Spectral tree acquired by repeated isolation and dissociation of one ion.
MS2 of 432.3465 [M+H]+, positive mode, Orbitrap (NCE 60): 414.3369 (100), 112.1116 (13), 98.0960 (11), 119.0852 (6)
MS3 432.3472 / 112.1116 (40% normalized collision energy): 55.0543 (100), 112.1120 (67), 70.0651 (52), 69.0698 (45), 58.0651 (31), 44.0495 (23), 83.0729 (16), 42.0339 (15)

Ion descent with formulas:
C27H46NO3+, minus C20H32O3 gives C7H14N+
Determine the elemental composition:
C27H45NO3
SMILES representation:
CC1CCC2N(C1)CC1C3CC4C(CC(O)C5CC(O)CCC54C)C3CCC1C2(C)O
What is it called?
Peimine
Known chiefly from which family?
Liliaceae
